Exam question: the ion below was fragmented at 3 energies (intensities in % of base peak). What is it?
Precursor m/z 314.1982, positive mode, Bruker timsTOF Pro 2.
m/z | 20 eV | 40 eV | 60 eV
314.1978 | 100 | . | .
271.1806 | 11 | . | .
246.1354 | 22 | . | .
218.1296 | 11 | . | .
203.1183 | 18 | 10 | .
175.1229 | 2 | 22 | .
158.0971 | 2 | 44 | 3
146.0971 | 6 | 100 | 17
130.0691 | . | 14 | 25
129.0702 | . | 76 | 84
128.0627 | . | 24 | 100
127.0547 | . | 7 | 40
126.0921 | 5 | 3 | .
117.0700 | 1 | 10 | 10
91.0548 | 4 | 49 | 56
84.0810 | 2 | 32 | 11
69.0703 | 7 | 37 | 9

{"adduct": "[M+H]+", "fragments": "246.1354 C12H16N5O+; 117.0700 C9H9+; 91.0548 C7H7+; 84.0810 C5H10N+; 69.0703 C5H9+", "formula": "C17H23N5O", "smiles": "C(Cc1ccccc1)Cc1nnnn1CC(=O)NC(C)C1CC1"}
